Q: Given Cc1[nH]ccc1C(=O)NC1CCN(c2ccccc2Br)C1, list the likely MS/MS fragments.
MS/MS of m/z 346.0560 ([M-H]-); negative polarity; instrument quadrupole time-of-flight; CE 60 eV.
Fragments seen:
78.9181	0.11
80.0513	1.00
105.0456	0.27
Collision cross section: 180.4
